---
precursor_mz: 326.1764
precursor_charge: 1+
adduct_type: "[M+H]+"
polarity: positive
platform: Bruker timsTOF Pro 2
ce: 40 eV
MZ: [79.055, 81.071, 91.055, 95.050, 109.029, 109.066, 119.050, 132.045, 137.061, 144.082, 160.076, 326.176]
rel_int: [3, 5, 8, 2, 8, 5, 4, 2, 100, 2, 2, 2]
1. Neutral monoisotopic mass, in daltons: 325.1678
2. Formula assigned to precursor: C20H24NO3+
3. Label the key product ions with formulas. 137.061 C8H9O2+, 109.066 C7H9O+, 109.029 C6H5O2+, 91.055 C7H7+, 81.071 C6H9+
4. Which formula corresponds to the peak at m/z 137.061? C8H9O2+
5. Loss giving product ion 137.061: C12H15NO
6. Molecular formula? C20H23NO3
7. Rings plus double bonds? 10
8. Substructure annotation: amide, benzene ring, furan
9. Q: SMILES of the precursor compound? CCCc1occc1C(=O)N1CC2(CCOCC2)c2ccccc21
10. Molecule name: 1-(2-propylfuran-3-carbonyl)-1,2-dihydrospiro[indole-3,4'-oxane]
